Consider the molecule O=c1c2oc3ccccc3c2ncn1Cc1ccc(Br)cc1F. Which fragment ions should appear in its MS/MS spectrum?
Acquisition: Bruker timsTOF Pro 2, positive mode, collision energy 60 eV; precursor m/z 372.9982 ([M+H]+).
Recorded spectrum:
107.0295:0.331 <C7H4F+>|108.0372:0.950 <C7H5F+>|186.9557:1.000 <C7H5BrF+>
